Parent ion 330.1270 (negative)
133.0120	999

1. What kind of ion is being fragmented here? [M-H]-
2. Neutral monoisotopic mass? 331.1354
3. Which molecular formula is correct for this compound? C17H21N3O2S
4. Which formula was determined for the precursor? C17H20N3O2S-
5. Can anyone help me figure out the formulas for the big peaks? 133.0120 C8H5S-
6. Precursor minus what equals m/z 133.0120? C9H15N3O2
7. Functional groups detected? amide, tertiary amine, benzene ring, piperidine, thiophene
8. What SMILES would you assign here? CNC(=O)CN1CCC(NC(=O)c2csc3ccccc23)CC1
9. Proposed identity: N-{1-[(methylcarbamoyl)methyl]piperidin-4-yl}-1-benzothiophene-3-carboxamide
10. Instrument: Bruker timsTOF Pro 2
11. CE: 60 eV
12. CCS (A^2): 187.0
